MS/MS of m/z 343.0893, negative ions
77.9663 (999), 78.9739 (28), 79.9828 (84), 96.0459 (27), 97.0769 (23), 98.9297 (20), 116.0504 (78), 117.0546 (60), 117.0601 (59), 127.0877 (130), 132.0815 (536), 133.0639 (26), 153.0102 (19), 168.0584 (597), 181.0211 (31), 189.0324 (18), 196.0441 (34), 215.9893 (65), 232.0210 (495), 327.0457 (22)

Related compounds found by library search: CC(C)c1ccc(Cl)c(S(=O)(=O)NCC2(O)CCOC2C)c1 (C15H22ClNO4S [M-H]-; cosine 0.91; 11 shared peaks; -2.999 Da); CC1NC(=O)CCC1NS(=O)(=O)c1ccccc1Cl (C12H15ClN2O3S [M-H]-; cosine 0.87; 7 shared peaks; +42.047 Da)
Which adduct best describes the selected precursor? [M-H]-
Which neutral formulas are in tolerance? C13H15ClF2N6O (+0.5 ppm), C15H21ClN2O3S (+1.3 ppm), C19H18FO3P (-3.4 ppm), C12H21FO8S (+7.1 ppm), C11H25N2O4PS2 (-8.0 ppm); 95 CHNOPSFCl formulas within 10 ppm
Which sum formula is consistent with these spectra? C15H21ClN2O3S
Can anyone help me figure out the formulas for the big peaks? 232.0210 C9H11ClNO2S-; 127.0877 C6H11N2O-; 77.9663 NO2S-
What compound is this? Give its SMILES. O=S(=O)(NC1CCCCNC1=O)c1cc(C(C)C)ccc1Cl
MS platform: Bruker timsTOF Pro 2
Energy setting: 60 eV
Collision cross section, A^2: 178.0
